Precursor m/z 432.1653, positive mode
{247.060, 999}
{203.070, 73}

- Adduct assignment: [M+NH4]+
- Which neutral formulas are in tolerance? C22H22O8 (0.0 ppm), C9H20F5N8O3P (-0.3 ppm), C20H28Cl2N2OS (+3.7 ppm), C16H18N10O2S (-4.9 ppm); 101 CHNOPSFCl formulas within 5 ppm
- Best-fit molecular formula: C22H22O8
- Major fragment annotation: 247.060 C13H11O5+; 203.070 C12H11O3+
- Loss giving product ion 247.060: C9H15NO3
- Which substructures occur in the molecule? lactone; phenol; methoxy; benzene ring
- Suggested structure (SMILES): C1(=O)OCC2Cc3c(cc4c(c3O)OCO4)C(c3cc(OC)c(OC)c(OC)c3)C12
- What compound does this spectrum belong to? beta-Peltatin
- Where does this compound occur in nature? Podophyllum peltatum, Sinopodophyllum hexandrum, Linum flavum, Linum capitatum, among others
- MS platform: Orbitrap ID-X
- Collision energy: 20% (normalized)
